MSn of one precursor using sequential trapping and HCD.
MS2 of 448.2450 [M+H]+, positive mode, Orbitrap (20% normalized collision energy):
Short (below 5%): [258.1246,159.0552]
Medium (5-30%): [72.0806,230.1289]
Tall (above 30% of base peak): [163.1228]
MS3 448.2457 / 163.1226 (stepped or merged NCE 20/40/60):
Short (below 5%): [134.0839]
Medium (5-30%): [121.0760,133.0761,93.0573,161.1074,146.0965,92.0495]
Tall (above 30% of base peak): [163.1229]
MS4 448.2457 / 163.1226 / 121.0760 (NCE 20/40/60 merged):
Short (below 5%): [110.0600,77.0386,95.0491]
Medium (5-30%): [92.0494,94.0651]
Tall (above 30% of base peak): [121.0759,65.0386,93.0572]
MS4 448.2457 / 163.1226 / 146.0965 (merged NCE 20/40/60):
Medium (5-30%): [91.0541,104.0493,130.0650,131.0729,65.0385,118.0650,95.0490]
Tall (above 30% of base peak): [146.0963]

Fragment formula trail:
C24H30N7O2+, minus C14H15N5O2 gives C10H15N2+, minus C3H6 gives C7H9N2+
C24H30N7O2+, minus C14H15N5O2 gives C10H15N2+, minus H3N gives C10H12N+
FORMULA: C24H29N7O2
SMILES: CCCC(NC(=O)Cc1ccc(-n2cnnn2)cc1)C(=O)Nc1cccc(N2CCCC2)c1
